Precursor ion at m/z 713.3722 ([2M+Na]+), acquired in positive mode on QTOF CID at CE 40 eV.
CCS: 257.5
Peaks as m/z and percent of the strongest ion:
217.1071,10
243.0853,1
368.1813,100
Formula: C16H23N7O2
Precursor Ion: C32H46N14NaO4+
Smiles: CC(C)n1ccc(NC(=O)NC2CCCN(c3ccn(C)n3)C2=O)n1
